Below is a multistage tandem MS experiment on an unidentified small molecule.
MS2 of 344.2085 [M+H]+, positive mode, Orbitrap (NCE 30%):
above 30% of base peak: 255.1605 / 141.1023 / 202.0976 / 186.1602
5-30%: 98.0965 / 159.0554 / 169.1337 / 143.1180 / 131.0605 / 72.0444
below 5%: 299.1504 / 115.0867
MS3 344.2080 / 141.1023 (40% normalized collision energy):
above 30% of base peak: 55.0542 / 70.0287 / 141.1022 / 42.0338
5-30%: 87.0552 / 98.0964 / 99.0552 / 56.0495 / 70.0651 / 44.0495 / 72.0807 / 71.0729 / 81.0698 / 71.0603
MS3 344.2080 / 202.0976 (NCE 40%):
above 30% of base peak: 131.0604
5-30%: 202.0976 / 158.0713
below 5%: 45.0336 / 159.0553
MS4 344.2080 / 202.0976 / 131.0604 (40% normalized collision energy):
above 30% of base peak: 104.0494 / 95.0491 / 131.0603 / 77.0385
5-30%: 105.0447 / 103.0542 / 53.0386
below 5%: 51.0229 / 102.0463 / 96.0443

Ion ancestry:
C18H26N5O2+, minus C11H13N3O gives C7H13N2O+
C18H26N5O2+, minus C7H14N2O gives C11H12N3O+, minus C3H5NO gives C8H7N2+
Question: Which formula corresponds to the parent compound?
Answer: C18H25N5O2
Question: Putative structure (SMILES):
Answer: CN(C)C(=O)N1CCN(C(=O)Cc2[nH]nc3ccccc23)C(C)(C)C1
